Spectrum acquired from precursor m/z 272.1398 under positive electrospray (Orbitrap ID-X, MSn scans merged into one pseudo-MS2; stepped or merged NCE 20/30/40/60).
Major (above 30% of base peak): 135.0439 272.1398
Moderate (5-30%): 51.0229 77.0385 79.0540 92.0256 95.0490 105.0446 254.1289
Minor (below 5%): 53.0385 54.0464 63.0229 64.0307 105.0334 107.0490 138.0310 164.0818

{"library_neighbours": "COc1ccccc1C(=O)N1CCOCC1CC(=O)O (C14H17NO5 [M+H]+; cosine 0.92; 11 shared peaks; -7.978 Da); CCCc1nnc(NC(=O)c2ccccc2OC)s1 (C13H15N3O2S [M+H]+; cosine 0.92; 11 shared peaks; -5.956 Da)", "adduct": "[M+H]+", "neutral_mass": "271.1321", "candidate_formulas": "C7H19ClFN7O (+0.6 ppm), C15H17N3O2 (+1.6 ppm), C12H21ClF3N (+3.9 ppm), C7H21N5O4S (+4.1 ppm), C13H22NO3P (-4.5 ppm); 10 CHNOPSFCl formulas within 5 ppm", "formula": "C15H17N3O2", "fragments": "254.1289 C15H16N3O+, 135.0439 C8H7O2+, 105.0446 C6H5N2+, 95.0490 C6H7O+, 92.0256 C6H4O+, 79.0540 C6H7+, 77.0385 C6H5+, 63.0229 C5H3+", "diagnostic_ions": "135.0439 = methylenedioxybenzyl or methoxybenzoyl, 77.0385 = phenyl", "smiles": "COc1ccccc1C(=O)Nc1n[nH]c(C2CC2)c1C"}
